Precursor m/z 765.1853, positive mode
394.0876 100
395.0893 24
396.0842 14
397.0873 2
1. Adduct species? [2M+Na]+
2. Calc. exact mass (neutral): 371.0973
3. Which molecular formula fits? C15H21N3O4S2
4. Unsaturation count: 7
5. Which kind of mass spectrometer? Bruker timsTOF Pro 2
6. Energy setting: stepped 20/40/60 eV
7. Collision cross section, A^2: 266.9
